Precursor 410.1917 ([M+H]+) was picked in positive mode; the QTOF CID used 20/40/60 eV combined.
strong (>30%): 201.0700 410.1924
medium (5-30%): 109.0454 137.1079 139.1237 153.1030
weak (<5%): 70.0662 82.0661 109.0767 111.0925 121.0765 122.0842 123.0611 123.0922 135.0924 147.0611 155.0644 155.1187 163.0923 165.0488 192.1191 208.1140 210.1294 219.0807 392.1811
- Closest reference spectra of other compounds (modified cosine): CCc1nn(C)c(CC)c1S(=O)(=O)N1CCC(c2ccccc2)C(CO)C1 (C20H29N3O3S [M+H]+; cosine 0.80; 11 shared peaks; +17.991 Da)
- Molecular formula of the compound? C20H28FN3O3S
- Anyone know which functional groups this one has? alcohol; sulfonamide; benzene ring; pyrrolidine; pyrazole; aryl fluoride
- Assigned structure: CCc1nn(C)c(CC)c1S(=O)(=O)N1CCC(CO)(Cc2ccc(F)cc2)C1
